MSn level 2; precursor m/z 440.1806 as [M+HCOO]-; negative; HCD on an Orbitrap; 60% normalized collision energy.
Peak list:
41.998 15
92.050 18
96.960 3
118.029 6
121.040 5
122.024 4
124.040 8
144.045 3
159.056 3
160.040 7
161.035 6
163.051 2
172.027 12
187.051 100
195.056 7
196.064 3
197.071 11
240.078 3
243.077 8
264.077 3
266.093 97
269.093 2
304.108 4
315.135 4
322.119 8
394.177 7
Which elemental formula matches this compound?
C22H25N3O4
Top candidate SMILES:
CCOC1CC(NC(=O)c2cccc(NC(=O)c3cccnc3)c2)C12CCCO2
